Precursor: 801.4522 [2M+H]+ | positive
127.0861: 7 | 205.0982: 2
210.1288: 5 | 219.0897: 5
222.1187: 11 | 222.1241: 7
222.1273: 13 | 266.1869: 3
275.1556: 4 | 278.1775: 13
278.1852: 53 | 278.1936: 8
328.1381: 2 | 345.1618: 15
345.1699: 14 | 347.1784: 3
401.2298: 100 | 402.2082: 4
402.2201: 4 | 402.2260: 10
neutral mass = 400.2223
formula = C20H28N6O3
smiles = COCCn1cc(C2C(CNC(=O)c3ccnnc3)CC(=O)N2C(C)(C)C)cn1
instrument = Bruker timsTOF Pro 2
collision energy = 40 eV
